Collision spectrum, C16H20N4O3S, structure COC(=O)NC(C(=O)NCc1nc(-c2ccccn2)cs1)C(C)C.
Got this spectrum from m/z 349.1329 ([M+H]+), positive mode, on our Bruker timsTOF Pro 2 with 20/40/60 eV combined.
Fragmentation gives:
• 175.033		100 C9H7N2S+
• 349.133		99 C16H21N4O3S+
• 135.014		74
• 192.060		73 C9H10N3S+
• 130.087		37 C6H12NO2+
• 98.060		24 C5H8NO+
• 317.108		11 C15H17N4O2S+
• 87.081		7 C5H11O+
